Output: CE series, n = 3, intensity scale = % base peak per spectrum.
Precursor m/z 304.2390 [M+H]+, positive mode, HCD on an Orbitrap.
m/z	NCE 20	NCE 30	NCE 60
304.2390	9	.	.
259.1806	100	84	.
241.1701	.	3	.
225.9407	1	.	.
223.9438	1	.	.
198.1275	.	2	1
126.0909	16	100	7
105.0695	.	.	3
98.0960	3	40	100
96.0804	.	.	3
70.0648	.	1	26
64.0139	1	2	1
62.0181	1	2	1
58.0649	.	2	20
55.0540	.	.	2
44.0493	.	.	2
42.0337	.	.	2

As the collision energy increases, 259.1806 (C16H23N2O+) gives way to 98.0960 (C6H12N+) as the dominant ion.
- Give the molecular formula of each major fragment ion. 259.1806 C16H23N2O+; 126.0909 C7H12NO+; 98.0960 C6H12N+; 70.0648 C4H8N+; 58.0649 C3H8N+
- Determine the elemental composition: C18H29N3O
- Proposed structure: c1(C)ccc(C(CNC(=O)C2CCCN(C)C2)N(C)C)cc1
